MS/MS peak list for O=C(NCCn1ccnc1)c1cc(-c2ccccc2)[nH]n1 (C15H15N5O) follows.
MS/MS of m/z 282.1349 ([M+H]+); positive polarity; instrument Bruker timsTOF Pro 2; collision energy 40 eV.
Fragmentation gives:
    115.0544 / 6
    116.0510 / 4
    170.0720 / 100
    171.0560 / 44
    214.0980 / 16
Collision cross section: 171.7
